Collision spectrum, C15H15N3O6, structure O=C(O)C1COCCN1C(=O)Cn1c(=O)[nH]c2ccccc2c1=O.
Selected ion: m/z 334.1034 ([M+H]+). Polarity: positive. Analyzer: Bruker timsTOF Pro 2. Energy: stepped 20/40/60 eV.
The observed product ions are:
86.061:7 "C4H8NO+"; 90.034:12; 132.066:11 "C5H10NO3+"; 146.024:100 "C8H4NO2+"; 175.051:56 "C9H7N2O2+"; 203.046:36 "C10H7N2O3+"
Ion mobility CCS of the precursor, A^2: 171.1
